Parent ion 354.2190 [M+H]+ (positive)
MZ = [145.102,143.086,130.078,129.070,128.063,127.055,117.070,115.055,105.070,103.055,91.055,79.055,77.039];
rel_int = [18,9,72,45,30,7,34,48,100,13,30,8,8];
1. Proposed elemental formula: C21H27N3O2
2. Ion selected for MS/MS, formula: C21H28N3O2+
3. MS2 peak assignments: 130.078 C10H10+, 115.055 C9H7+, 105.070 C8H9+
4. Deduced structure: c1(C2OCCC2CNC2CC(c3ccccc3C)C2)nc(C2CC2)no1
5. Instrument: Bruker timsTOF Pro 2
6. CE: 60 eV
7. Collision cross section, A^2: 186.1
